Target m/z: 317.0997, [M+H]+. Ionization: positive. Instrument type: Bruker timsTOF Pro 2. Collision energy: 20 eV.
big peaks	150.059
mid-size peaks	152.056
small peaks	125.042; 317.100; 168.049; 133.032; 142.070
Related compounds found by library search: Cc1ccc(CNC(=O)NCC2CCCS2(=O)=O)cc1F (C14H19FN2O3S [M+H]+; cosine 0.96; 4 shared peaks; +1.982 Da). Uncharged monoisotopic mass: 316.0915. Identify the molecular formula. C13H20N2O3S2. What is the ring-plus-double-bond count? 5. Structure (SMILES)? CC(CNC(=O)NCC1CCCS1(=O)=O)c1cccs1.
